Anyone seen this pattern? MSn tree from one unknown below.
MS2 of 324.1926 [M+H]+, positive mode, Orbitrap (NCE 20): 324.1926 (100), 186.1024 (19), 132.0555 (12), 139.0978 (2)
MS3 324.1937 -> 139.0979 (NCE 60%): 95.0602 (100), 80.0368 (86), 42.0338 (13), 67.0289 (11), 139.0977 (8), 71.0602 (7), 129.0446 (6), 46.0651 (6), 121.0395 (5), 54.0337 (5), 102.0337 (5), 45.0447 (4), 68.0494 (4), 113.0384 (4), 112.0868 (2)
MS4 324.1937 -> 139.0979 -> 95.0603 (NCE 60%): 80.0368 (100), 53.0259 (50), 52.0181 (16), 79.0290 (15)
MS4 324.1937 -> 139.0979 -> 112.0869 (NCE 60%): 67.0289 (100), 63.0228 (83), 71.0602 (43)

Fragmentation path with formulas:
C17H22N7+ -(C11H11N3)-> C6H11N4+ -(CH4N2)-> C5H7N2+
C17H22N7+ -(C11H11N3)-> C6H11N4+ -(CHN)-> C5H10N3+
What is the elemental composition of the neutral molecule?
C17H21N7
Any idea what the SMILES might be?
CN(C)c1cc(NC2CCN(c3cc(C#N)ccn3)CC2)ncn1
